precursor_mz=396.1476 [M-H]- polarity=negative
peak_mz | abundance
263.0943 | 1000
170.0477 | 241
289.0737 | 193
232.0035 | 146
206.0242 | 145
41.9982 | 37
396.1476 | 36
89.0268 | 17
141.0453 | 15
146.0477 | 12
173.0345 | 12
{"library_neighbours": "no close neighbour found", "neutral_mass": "397.1557", "candidate_formulas": "C20H20FN5O3 (-0.4 ppm), C22H24ClN3O2 (-2.1 ppm), C15H20F5N5O2 (+2.9 ppm); 52 CHNOPSFCl formulas within 5 ppm", "formula": "C22H24ClN3O2", "precursor_ion": "C22H23ClN3O2-", "fragments": "289.0737 C15H14ClN2O2-; 263.0943 C14H16ClN2O-; 232.0035 C11H5ClN2O2-", "smiles": "Cc1cccc(NC(=O)CCc2nc3cc(Cl)ccc3n(CC(C)C)c2=O)c1", "instrument": "Orbitrap ID-X, MSn scans merged into one pseudo-MS2", "collision_energy": "NCE 20/30/40/60 merged"}
